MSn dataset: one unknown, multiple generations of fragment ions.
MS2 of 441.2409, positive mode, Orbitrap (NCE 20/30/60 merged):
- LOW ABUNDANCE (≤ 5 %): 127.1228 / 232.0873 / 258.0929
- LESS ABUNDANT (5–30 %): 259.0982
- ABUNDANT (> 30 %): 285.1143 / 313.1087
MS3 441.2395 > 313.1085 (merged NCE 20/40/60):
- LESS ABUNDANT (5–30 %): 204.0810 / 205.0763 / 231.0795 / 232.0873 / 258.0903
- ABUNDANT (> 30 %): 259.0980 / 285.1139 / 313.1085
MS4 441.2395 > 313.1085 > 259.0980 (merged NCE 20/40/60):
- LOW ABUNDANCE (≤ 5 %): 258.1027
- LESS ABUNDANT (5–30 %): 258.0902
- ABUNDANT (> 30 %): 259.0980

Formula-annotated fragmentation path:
C26H29N6O+ -(C7H16N2)-> C19H13N4O+
- What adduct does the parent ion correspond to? [M+H]+
- What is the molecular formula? C26H28N6O
- Chemotaxonomic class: Benzopyrazoles / Indazoles
- 2D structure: CC(C)N1CCN(Cc2cnc(-c3cc(-c4cccc5[nH]ccc45)cc4[nH]ncc34)o2)CC1
- Identified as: nemiralisib
